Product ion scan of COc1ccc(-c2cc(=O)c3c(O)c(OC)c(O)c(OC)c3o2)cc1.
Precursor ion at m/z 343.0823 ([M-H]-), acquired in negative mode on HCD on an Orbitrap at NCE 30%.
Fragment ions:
44.9977:7; 241.0497:12; 313.0335:64; 328.0571:100
